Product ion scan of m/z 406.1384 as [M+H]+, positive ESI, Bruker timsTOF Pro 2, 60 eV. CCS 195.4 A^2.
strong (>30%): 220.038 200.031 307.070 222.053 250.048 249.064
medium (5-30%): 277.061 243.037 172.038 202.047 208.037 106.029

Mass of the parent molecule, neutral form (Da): 405.1300. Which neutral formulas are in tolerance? C20H18F3N3O3 (+2.7 ppm), C28H20ClN (+6.7 ppm), C14H23F4N3O4S (-8.4 ppm); 152 CHNOPSFCl formulas within 10 ppm. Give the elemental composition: C20H18F3N3O3. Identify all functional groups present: amide, alcohol, benzene ring, pyridine, trifluoromethyl. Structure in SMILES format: CC(O)C1CN(C(=O)c2cc(-c3cccc(C(F)(F)F)c3)nc3onc(C)c23)C1.
